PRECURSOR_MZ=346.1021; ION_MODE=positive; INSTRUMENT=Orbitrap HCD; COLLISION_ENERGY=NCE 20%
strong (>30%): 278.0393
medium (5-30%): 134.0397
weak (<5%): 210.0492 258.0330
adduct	[M+H]+
formula	C17H16FN3O2S
smiles	N#Cc1ccc(F)c(CSc2nc(O)cc(=O)n2C2CCCC2)c1
